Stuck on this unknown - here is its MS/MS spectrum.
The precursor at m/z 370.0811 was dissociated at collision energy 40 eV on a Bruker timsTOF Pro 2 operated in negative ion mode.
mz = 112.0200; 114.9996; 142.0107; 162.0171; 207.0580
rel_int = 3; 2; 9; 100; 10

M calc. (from [M-H]-): 370.0811 + 1.0073 = 371.0884 Da
Formula: C16H13F4N3O3, -2.5 ppm, RDBE 10 (one of 128 candidates at 10 ppm).
Assigned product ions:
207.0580 C10H8FN2O2-, loss of C6H4F3NO
162.0171 C6H3F3NO-, loss of C10H9FN2O2
142.0107 C6H2F2NO-, loss of C10H10F2N2O2
Portions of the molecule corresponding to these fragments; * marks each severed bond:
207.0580 *C1CCN(C(=O)c2cc(F)cnc2O)C1
162.0171 *Oc1ccc(C(F)(F)F)cn1
Verdict: O=C(c1cc(F)cnc1O)N1CCC(Oc2ccc(C(F)(F)F)cn2)C1 (formula C16H13F4N3O3).
